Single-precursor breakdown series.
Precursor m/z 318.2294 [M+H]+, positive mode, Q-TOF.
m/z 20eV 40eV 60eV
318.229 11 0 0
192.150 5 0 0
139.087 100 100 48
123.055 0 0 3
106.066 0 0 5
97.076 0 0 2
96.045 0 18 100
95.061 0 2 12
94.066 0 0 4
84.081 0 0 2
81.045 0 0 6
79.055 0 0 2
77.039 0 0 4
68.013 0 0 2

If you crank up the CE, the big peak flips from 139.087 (C7H11N2O+) to 96.045 (C5H6NO+).
Fragments: 139.087 C7H11N2O+, 96.045 C5H6NO+, 95.061 C5H7N2+
Formula: C17H27N5O
Smiles: Cc1cc(CN(C)CC2CCCN(C)C2c2cnn(C)c2)no1
